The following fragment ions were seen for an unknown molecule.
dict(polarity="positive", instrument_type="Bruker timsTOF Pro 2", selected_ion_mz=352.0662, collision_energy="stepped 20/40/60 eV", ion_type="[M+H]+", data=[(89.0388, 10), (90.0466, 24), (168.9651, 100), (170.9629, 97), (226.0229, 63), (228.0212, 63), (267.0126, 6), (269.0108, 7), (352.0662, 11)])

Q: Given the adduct [M+H]+, what is the neutral mass? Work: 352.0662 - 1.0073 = 351.0589 Da.
Elemental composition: C15H18BrN3O2, +2.0 ppm, RDBE 8.
Explaining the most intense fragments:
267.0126 C11H12BrN2O+, loss of C4H7NO
226.0229 C10H13BrN+, loss of C5H6N2O2
168.9651 C7H6Br+, loss of C8H13N3O2
90.0466 C7H6+, loss of C8H13BrN3O2
89.0388 C7H5+, loss of C8H14BrN3O2
Correct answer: Cc1cc(NC(=O)C(C)N(C)Cc2ccccc2Br)on1 with formula C15H18BrN3O2
